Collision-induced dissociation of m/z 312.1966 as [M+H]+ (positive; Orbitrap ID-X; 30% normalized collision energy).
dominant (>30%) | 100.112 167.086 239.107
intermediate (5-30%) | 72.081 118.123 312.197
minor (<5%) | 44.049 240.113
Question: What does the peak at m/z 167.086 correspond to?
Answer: C13H11+
Question: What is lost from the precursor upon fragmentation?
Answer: C4H11N (diethylamine) to 239.107
Question: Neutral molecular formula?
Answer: C20H25NO2
Question: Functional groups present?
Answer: ester; tertiary amine; benzene ring
Question: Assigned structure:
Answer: CCN(CC)CCOC(=O)C(c1ccccc1)c1ccccc1
Question: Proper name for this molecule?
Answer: adiphenine
